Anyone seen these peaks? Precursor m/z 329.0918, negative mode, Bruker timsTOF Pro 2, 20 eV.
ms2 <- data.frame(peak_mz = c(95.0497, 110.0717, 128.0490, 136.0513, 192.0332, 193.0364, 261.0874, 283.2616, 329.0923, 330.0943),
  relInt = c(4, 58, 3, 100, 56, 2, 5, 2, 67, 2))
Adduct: [M-H]-
Molecule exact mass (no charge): 330.0996
Possible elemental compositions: C15H15ClN6O (-1.5 ppm), C7H17Cl2FN10 (-2.4 ppm), C12H21ClF2N2O2S (+3.2 ppm), C14H22Cl2F2O2 (+7.8 ppm); 74 CHNOPSFCl formulas within 10 ppm
Chemical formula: C15H15ClN6O
Major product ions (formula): 192.0332 C9H7ClN3-; 136.0513 C6H6N3O-; 110.0717 C5H8N3-
Assigned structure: Cc1n[nH]c(C)c1NC(=O)Nc1ccn(-c2ccccc2Cl)n1
